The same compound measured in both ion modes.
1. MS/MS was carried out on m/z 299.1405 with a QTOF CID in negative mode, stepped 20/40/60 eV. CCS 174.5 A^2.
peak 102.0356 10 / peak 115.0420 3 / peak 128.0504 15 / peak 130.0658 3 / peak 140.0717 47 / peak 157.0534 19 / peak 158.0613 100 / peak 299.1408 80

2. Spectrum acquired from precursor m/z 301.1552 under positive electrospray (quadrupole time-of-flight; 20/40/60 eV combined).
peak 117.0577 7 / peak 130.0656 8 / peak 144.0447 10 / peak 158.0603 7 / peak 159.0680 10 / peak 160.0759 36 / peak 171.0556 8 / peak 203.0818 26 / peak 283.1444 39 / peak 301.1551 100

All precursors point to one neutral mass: 300.1478 from 299.1405 as [M-H]-; 300.1479 from 301.1552 as [M+H]+.
FORMULA: C17H20N2O3
FRAGMENTS: from the [M+H]+ precursor, 283.1444 C17H19N2O2+; 203.0818 C11H11N2O2+; 160.0759 C10H10NO+; 159.0680 C10H9NO+; 144.0447 C9H6NO+
SMILES: Cn1c(C(=O)NCC2(O)CCCC2)cc(=O)c2ccccc21
